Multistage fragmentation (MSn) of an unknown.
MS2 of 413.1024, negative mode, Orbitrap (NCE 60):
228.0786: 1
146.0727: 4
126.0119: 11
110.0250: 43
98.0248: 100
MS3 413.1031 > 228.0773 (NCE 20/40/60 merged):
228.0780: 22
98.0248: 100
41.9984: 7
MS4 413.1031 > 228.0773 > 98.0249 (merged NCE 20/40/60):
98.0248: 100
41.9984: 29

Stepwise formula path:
C20H18ClN4O4- -(C8H8ClNO2)-> C12H10N3O2- -(C8H6N2)-> C4H4NO2-
Adduct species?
[M+HCOO]-
Molecular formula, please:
C19H17ClN4O2
Inferred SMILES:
O=C(NCc1nc2ccccc2[nH]1)C1CC(=O)N(c2ccc(Cl)cc2)C1
